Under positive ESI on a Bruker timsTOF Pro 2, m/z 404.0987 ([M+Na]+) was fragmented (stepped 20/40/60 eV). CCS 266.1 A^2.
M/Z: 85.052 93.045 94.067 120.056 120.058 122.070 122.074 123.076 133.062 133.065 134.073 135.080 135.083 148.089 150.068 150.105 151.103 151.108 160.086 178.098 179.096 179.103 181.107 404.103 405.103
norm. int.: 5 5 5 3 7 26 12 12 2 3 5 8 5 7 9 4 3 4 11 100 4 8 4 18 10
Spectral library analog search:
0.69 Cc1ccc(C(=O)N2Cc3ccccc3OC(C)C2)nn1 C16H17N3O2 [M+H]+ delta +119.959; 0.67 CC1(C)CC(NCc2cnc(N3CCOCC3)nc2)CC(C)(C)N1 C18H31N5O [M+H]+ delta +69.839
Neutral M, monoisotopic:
381.1107
Formula:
C15H19N5O5S
Functional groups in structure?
sulfonamide; pyridine; morpholine; pyrimidine
Any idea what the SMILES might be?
Cn1cc(S(=O)(=O)Nc2cccnc2N2CCOCC2)c(=O)n(C)c1=O
Substance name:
1,3-dimethyl-N-[2-(morpholin-4-yl)pyridin-3-yl]-2,4-dioxo-1,2,3,4-tetrahydropyrimidine-5-sulfonamide
